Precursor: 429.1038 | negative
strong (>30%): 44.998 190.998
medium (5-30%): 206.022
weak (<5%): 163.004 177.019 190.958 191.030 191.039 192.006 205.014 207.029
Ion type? [M+HCOO]-. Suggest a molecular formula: C17H20O10. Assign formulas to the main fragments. 206.022 C10H6O5-; 44.998 CHO2-. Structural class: Coumarins and derivatives / Coumarin glycosides. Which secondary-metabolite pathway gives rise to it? Shikimates and Phenylpropanoids; Coumarins; Simple coumarins. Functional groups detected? alcohol, methoxy, glycoside, benzene ring. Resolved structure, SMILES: COc1cc2ccc(=O)oc2c(OC2OC(CO)C(O)C(O)C2O)c1OC. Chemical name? 6,7-dimethoxy-8-[(2S,3R,4S,5S,6R)-3,4,5-trihydroxy-6-(hydroxymethyl)oxan-2-yl]oxychromen-2-one. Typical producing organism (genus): Salsola. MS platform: Orbitrap ID-X. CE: NCE 60.
